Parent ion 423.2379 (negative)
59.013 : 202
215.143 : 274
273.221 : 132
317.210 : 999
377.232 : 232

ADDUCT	[M+HCOO]-
CANDIDATE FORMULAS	C20H36F2O2S (-1.9 ppm), C22H34O5 (-2.5 ppm), C26H34S (+4.2 ppm); 14 CHNOPSFCl formulas within 5 ppm
FORMULA	C22H34O5
DIAGNOSTIC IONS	59.013 = acetate or sugar cross-ring ion
SMILES	C1CC(C)(C)C2C(OC(C)=O)C(=O)C(C)=C(CCC(C)CC(=O)O)C2(C)C1
INSTRUMENT	Orbitrap ID-X, MSn scans merged into one pseudo-MS2
COLLISION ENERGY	stepped or merged NCE 20/30/40/60
